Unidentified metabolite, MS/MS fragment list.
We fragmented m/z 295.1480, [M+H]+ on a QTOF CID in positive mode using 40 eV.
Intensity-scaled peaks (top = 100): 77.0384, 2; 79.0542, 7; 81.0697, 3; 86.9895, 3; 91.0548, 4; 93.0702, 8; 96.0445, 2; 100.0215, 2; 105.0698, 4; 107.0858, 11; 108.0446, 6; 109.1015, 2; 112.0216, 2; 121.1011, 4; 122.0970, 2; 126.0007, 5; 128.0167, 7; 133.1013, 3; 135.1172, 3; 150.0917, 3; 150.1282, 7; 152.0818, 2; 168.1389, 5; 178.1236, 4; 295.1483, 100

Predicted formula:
C15H22N2O2S
Structure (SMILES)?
C(=O)(c1cnc(C)s1)N1CCC2(CCC(O)CC2)CC1
